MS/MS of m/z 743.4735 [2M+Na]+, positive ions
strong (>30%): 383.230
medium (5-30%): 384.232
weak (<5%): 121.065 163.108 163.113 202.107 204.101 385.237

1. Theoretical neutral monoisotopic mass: 360.2413
2. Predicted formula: C21H32N2O3
3. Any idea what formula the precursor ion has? C42H64N4NaO6+
4. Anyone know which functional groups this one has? amide, benzene ring, piperidine
5. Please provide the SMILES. CCCOc1ccc(CNC(=O)C2CCCCN2C(=O)CCC)c(C)c1
6. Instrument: Bruker timsTOF Pro 2
7. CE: 60 eV
8. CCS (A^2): 279.8
